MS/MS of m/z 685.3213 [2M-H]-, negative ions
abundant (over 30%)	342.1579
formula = C17H21N5O3
precursor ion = C34H41N10O6-
fragments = 342.1579 C17H20N5O3-
rdbe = 10
instrument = Bruker timsTOF Pro 2
collision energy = 20 eV
ccs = 251.7
